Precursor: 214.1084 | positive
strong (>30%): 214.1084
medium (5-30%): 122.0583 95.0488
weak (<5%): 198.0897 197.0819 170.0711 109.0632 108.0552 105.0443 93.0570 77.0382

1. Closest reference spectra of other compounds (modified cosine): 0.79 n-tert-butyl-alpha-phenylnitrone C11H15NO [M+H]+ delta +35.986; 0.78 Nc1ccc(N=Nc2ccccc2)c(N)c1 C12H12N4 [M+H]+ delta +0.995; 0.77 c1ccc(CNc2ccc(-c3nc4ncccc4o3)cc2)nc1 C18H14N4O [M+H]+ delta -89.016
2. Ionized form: [M+H]+
3. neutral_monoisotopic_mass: 213.1014
4. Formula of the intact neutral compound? C11H11N5
5. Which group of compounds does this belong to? Organoheterocyclic compounds > Pyridines and derivatives > Aminopyridines and derivatives
6. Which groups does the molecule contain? benzene ring, pyridine
7. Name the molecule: phenazopyridine
8. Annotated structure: Nc1ccc(N=Nc2ccccc2)c(N)n1
9. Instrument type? Orbitrap ID-X
10. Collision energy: NCE 20
